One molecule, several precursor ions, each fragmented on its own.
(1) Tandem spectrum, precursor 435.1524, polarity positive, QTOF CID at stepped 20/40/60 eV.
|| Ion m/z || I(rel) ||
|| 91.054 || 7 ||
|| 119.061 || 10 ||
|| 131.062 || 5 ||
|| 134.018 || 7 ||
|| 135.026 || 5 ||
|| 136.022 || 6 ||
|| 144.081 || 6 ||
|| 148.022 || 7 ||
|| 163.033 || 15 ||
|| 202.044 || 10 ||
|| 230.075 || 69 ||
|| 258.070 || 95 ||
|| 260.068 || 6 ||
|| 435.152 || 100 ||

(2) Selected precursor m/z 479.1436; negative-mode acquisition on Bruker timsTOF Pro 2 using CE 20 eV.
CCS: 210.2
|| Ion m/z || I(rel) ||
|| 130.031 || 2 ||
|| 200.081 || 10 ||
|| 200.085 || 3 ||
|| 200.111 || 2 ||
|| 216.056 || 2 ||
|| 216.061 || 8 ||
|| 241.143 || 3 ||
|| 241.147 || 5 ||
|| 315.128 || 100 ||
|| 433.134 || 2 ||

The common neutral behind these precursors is 434.1451 from 435.1524 as [M+H]+, 434.1454 from 479.1436 as [M+HCOO]-.
Question: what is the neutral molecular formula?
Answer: C20H26N4O3S2
Question: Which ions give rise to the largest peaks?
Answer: from the [M+H]+ precursor, 258.070 C13H12N3OS+; 230.075 C12H12N3S+; 202.044 C10H8N3S+
Question: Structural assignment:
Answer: C1(N(CCC)C(=O)CSc2nc(C3CC3)n(-c3ccccc3)n2)CCS(=O)(=O)C1
